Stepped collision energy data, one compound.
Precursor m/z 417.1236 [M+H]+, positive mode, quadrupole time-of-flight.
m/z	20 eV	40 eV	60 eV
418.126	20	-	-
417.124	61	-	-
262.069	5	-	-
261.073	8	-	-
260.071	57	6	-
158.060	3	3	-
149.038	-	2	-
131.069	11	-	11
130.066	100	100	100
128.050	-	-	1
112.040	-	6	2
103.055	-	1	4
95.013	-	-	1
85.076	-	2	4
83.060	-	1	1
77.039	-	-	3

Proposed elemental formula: C19H20N4O5S. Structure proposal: NC(=O)c1ccc(S(=O)(=O)N2CCN(C(=O)Cc3c[nH]c4ccccc34)CC2)o1.
